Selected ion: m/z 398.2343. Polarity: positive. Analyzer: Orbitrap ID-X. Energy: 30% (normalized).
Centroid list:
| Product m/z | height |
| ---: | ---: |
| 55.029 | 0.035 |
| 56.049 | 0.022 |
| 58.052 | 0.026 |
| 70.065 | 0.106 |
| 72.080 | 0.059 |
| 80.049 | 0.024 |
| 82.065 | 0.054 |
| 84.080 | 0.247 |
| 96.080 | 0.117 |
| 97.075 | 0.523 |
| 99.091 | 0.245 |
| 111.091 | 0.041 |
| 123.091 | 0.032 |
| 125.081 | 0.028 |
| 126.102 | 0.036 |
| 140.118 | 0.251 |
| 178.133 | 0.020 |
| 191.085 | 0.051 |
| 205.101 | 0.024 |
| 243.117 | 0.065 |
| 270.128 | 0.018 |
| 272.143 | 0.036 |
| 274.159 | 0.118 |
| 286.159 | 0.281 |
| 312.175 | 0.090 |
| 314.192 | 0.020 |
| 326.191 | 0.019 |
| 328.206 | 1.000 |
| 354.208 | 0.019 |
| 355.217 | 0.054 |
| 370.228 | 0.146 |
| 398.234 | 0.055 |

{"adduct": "[M+H]+", "precursor_ion": "C25H28N5+", "diagnostic_ions": "84.080 = tetrahydropyridinium (piperidine type)", "formula": "C25H27N5", "rdbe": "15", "groups": "tertiary amine; benzene ring", "name": "AT-56", "smiles": "C1=Cc2ccccc2C(=C2CCN(CCCCc3nn[nH]n3)CC2)c2ccccc21"}
